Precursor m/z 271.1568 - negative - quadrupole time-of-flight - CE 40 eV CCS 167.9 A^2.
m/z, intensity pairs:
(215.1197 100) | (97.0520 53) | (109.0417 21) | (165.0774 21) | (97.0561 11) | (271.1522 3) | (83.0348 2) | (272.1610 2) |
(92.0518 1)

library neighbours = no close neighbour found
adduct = [M-H]-
formula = C15H20N4O
fragments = 165.0774 C7H9N4O-, 97.0520 C3H5N4-
smiles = CC(C)C(Cc1ccccc1)C(=O)Nc1nncn1C
